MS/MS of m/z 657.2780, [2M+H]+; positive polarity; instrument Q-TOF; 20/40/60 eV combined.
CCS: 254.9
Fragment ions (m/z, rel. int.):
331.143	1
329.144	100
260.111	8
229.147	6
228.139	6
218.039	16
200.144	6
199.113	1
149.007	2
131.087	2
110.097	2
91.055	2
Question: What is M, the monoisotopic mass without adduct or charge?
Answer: 328.1358
Question: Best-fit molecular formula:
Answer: C17H20N4OS
Question: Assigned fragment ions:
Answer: 329.144 C17H21N4OS+, 260.111 C15H18NOS+, 228.139 C15H18NO+, 218.039 C10H8N3OS+, 200.144 C14H18N+
Question: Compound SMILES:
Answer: O=C(c1ccc(CSc2nnc[nH]2)cc1)N1CCCC1C1CC1
